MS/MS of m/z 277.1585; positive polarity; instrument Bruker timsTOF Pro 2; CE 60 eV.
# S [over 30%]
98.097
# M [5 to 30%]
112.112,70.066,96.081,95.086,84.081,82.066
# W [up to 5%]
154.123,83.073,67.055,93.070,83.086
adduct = [M+H]+
formula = C12H24N2O3S
smiles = CC1CCCNC1CNC(=O)CS(=O)(=O)C(C)C
name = N-[(3-methylpiperidin-2-yl)methyl]-2-(propane-2-sulfonyl)acetamide
